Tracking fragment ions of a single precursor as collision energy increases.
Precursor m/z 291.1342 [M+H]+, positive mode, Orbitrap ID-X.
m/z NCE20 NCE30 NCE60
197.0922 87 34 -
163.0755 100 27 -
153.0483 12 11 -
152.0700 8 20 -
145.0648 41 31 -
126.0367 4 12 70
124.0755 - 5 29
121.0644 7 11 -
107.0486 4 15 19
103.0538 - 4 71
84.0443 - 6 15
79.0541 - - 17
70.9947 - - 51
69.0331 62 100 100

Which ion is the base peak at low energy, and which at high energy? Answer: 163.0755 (C10H11O2+) and 69.0331 (C4H5O+), respectively.
fragments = 197.0922 C9H13N2O3+, 163.0755 C10H11O2+, 152.0700 C8H10NO2+, 145.0648 C10H9O+, 124.0755 C7H10NO+, 121.0644 C8H9O+, 107.0486 C7H7O+, 103.0538 C8H7+
formula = C15H18N2O4
smiles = O=C1CCC(NC(=O)CCCOc2ccccc2)C(=O)N1
